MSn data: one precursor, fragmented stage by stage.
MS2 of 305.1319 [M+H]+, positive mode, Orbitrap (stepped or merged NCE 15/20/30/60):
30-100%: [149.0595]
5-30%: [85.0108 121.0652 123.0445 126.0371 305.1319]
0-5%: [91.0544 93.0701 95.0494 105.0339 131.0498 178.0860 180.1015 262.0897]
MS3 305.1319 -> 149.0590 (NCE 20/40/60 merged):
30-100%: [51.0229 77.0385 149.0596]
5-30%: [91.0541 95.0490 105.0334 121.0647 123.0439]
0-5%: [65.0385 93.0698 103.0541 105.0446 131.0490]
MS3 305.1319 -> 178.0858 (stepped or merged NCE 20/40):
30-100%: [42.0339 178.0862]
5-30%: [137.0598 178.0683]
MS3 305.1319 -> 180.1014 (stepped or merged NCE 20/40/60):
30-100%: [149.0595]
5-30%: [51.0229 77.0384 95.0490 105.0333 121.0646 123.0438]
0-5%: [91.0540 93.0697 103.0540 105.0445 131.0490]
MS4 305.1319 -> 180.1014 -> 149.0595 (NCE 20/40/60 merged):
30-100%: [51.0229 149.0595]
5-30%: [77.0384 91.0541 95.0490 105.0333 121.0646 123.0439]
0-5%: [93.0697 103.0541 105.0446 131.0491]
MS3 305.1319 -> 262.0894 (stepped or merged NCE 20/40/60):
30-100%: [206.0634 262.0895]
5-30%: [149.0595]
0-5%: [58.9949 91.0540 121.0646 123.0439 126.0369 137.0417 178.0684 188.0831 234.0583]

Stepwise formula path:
C16H21N2O2S+ -(C7H12N2S)-> C9H9O2+
C16H21N2O2S+ -(C6H9NS)-> C10H12NO2+
C16H21N2O2S+ -(C6H7NS)-> C10H14NO2+ -(CH5N)-> C9H9O2+
C16H21N2O2S+ -(C2H5N)-> C14H16NO2S+
Q: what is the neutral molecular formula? C16H20N2O2S. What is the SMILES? C(c1ccc2c(c1)OCCO2)N(C)Cc1sc(C)nc1C.
